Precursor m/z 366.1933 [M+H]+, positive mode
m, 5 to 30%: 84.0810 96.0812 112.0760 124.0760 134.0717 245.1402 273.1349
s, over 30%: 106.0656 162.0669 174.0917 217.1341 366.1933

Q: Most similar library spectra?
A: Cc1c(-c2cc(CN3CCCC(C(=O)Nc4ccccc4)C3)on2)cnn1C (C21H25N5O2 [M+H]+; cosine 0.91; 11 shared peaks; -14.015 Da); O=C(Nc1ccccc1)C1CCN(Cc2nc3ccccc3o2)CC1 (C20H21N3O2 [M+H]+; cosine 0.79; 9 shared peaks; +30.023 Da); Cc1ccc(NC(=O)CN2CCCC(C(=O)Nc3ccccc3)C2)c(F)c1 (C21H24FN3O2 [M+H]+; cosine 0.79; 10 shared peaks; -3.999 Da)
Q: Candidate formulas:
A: C14H29Cl2N7 (-0.3 ppm), C20H23N5O2 (+2.3 ppm), C14H25F2N5O4 (-3.9 ppm), C20H28FNO2S (+9.7 ppm); 40 CHNOPSFCl formulas within 10 ppm
Q: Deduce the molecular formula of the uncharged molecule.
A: C20H23N5O2
Q: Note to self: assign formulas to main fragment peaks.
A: 273.1349 C14H17N4O2+; 245.1402 C13H17N4O+; 217.1341 C13H17N2O+; 174.0917 C11H12NO+; 162.0669 C8H8N3O+; 134.0717 C7H8N3+; 106.0656 C7H8N+; 96.0812 C6H10N+
Q: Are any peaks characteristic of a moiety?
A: 84.0810 = tetrahydropyridinium (piperidine type)
Q: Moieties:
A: amide, tertiary amine, benzene ring, piperidine, pyrazole
Q: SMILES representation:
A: O=C(Nc1ccccc1)C1CCCN(Cc2cc(-c3cnn(C)c3)no2)C1
Q: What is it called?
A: 1-{[3-(1-methyl-1H-pyrazol-4-yl)-1,2-oxazol-5-yl]methyl}-N-phenylpiperidine-3-carboxamide
Q: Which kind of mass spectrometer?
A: Bruker timsTOF Pro 2
Q: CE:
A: 20/40/60 eV combined
Q: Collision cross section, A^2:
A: 198.9
